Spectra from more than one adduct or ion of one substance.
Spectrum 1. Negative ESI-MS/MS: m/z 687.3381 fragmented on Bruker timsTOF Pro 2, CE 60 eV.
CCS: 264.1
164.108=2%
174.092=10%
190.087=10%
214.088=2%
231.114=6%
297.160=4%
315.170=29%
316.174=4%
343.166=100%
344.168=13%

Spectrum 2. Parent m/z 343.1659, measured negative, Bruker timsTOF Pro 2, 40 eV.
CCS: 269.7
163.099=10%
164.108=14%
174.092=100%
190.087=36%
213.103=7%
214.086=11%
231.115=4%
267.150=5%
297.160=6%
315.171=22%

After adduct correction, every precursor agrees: 344.1727 from 687.3381 as [2M-H]-; 344.1732 from 343.1659 as [M-H]-.
Formula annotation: C19H24N2O4
Assign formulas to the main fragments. from the [2M-H]- precursor, 343.166 C19H23N2O4-; 315.170 C18H23N2O3-; 231.114 C13H15N2O2-; 190.087 C11H12NO2-; 174.092 C11H12NO-
SMILES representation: CC(C)(C)c1cccc(NC(=O)c2coc(C3CCOCC3)n2)c1O
Which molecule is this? N-(3-tert-butyl-2-hydroxyphenyl)-2-(oxan-4-yl)-1,3-oxazole-4-carboxamide
